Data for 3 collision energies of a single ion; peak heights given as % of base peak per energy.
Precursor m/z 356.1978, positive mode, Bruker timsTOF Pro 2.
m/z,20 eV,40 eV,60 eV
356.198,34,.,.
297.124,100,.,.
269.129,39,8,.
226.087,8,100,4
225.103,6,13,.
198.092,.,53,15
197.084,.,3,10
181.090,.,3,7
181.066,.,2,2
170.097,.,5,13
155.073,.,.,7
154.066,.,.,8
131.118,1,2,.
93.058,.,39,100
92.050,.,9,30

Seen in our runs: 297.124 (C17H17N2O3+) tops the low-energy scan, 93.058 (C6H7N+) tops the high-energy scan.
Adduct: [M+H]+
Formula: C20H25N3O3
Smiles: c1ccncc1COc1cccc(CC(=O)NC(C)C(=O)N(C)CC)c1
